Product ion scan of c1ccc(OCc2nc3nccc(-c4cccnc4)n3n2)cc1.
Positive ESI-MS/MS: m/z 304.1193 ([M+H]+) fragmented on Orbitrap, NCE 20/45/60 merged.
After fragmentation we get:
m/z 107.0487 | 10 = C7H7O+ / 130.0523 | 7 / 141.0443 | 4 / 143.0473 | 2 / 156.0552 | 17 / 157.0631 | 17 / 170.0583 | 10 / 174.0660 | 7 / 183.0662 | 13 / 198.0771 | 2 = C10H8N5+ / 210.0772 | 18 = C11H8N5+ / 211.0850 | 67 = C11H9N5+ / 228.0879 | 19 = C11H10N5O+ / 304.1196 | 100 = C17H14N5O+
